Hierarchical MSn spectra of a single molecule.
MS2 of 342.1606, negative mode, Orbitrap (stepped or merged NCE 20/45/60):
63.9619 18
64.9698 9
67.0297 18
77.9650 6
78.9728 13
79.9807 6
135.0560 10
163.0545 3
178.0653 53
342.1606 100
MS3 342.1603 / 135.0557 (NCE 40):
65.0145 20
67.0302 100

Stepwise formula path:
C14H24N5O3S-, minus C7H17N3O2S gives C7H7N2O-
- Which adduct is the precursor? [M-H]-
- Formula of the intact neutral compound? C14H25N5O3S
- Can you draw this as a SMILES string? CN1CCN(S(=O)(=O)NC2CC(Cn3cccn3)CC2O)CC1
